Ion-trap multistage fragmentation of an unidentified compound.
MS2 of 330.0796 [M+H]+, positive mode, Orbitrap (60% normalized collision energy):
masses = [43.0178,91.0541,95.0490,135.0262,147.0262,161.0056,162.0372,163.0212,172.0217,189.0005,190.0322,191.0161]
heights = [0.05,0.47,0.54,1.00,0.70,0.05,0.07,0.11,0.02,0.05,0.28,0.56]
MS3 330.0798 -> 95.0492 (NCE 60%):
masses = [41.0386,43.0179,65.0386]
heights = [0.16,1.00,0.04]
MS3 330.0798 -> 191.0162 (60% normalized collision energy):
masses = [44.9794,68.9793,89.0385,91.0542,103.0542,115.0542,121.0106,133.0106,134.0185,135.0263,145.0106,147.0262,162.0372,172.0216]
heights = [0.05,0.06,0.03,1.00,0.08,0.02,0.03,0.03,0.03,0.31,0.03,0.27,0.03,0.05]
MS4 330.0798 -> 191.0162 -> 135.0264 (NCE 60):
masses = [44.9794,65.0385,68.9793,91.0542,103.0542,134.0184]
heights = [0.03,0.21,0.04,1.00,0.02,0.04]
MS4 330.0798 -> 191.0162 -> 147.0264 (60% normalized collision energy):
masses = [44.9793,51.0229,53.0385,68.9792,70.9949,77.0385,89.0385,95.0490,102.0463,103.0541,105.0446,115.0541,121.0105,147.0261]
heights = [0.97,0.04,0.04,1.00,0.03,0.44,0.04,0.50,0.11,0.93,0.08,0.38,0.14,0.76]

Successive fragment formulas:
C17H16NO4S+ -(C11H9NO3S)-> C6H7O+
C17H16NO4S+ -(C7H9NO2)-> C10H7O2S+ -(C2O2)-> C8H7S+
C17H16NO4S+ -(C7H9NO2)-> C10H7O2S+ -(CO2)-> C9H7S+
Write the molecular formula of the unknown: C17H15NO4S. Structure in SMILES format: Cc1ccc(CC(=O)NCc2c(C(=O)O)sc3ccccc23)o1.
